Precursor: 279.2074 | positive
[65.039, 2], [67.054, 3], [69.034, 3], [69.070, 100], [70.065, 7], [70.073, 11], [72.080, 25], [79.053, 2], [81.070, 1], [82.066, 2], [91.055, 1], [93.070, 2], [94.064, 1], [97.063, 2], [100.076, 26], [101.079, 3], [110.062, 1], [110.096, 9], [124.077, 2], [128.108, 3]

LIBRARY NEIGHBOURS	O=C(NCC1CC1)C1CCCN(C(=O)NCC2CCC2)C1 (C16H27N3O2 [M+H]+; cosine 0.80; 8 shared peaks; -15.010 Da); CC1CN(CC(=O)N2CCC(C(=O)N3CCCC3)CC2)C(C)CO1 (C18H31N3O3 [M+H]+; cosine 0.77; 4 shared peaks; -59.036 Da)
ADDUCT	[M+H-H2O]+
FORMULA	C16H28N2O3
FRAGMENTS	110.096 C7H12N+, 100.076 C5H10NO+, 72.080 C4H10N+, 70.065 C4H8N+, 69.070 C5H9+
RDBE	4
SMILES	CN(CC(O)CNC(=O)C1(C)CCC1)C(=O)C1(C)CCC1
INSTRUMENT	Bruker timsTOF Pro 2
COLLISION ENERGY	60 eV
CCS	166.3
